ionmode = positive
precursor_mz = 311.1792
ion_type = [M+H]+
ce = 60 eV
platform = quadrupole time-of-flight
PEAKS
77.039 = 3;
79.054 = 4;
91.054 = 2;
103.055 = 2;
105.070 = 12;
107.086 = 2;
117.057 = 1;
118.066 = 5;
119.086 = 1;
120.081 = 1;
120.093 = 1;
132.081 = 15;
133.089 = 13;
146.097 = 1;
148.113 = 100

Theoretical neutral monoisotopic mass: 310.1715
Precursor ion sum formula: C16H27N2O2S+
Major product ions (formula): 148.113 C10H14N+, 133.089 C9H11N+, 132.081 C9H10N+, 118.066 C8H8N+, 105.070 C8H9+
Annotate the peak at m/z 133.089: C9H11N+
Neutral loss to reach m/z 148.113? C6H13NO2S
Which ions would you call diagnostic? 77.039 = phenyl
Neutral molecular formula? C16H26N2O2S
Anyone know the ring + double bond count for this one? 5
Substructures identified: aniline nitrogen, sulfonamide, benzene ring, piperazine
Propose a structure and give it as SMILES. CCCCS(=O)(=O)N1CCN(c2cccc(C)c2C)CC1
